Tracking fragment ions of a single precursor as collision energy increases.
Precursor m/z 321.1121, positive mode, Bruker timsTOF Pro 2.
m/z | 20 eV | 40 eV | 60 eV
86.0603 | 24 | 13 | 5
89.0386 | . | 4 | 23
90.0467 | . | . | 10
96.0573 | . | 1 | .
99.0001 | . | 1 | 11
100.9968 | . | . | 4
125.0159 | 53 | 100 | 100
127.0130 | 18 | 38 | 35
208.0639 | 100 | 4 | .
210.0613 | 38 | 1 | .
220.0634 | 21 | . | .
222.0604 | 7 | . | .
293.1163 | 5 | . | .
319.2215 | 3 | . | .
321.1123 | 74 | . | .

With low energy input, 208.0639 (C10H11ClN3+) is the prominent product ion; with high energy input, 125.0159 (C7H6Cl+) is.
Adduct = [M+H]+
Fragments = 220.0634 C11H11ClN3+; 208.0639 C10H11ClN3+; 125.0159 C7H6Cl+; 89.0386 C7H5+; 86.0603 C4H8NO+
Formula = C15H17ClN4O2
Smiles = O=C(Nc1ccnn1Cc1ccc(Cl)cc1)C1CNCCO1
